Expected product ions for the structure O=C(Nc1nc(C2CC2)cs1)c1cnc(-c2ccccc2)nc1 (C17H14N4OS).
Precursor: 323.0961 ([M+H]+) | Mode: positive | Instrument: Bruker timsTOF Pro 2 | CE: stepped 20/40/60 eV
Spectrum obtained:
323.098  100
183.056  56
157.077  31
167.028  26
220.055  26
155.061  20
128.050  16
104.050  15
